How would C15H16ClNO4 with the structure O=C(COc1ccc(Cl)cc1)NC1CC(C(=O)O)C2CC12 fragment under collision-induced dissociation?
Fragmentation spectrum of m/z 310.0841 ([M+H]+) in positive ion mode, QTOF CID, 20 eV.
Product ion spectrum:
79.055 33
97.065 11
107.050 8
108.082 4
125.060 12
141.011 46
158.037 4
186.033 91
198.032 4
264.079 100
292.073 29
310.085 11
CCS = 175.1
